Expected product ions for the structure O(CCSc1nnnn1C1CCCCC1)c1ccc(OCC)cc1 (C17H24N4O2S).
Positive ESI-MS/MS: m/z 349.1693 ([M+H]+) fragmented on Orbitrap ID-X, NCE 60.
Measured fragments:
129.0224 999
61.0103 177
72.9851 127
137.0593 125
55.0539 124
44.9791 119
58.9947 98
141.0000 77
83.0851 53
55.0288 40
109.0280 30
109.0644 30
